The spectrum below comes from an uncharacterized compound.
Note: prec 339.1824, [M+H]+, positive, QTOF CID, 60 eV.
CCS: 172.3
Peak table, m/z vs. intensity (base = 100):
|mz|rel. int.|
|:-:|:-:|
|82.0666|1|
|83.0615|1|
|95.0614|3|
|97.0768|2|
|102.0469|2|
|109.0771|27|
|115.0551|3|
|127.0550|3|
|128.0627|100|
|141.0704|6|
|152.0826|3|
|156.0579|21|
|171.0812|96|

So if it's [M+H]+, the molecule itself is 339.1824 - 1.0073 = 338.1751 Da.
Got 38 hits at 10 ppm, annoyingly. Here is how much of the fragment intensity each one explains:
C16H23FN4O3 -0.9 ppm, 100%
C19H22N4O2 +2.5 ppm, 100%
C14H23ClN8 +5.0 ppm, 100%
C12H19FN10O +7.1 ppm, 100%
C16H26N4O2S -7.5 ppm, 100%
Both C19H22N4O2 and C14H23ClN8 annotate the same product ions, yet the formula is C19H22N4O2 (+2.5 ppm, RDBE 11).
Peak-by-peak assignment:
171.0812 C12H11O+, loss of C7H12N4O
152.0826 C7H10N3O+, loss of C12H13NO
141.0704 C11H9+, loss of C8H14N4O2
128.0627 C10H8+, loss of C9H15N4O2
115.0551 C9H7+, loss of C10H16N4O2
109.0771 C6H9N2+, loss of C13H14N2O2
Verdict: COc1ccc2cc(CNC(=O)NCCc3ccnn3C)ccc2c1 (formula C19H22N4O2).
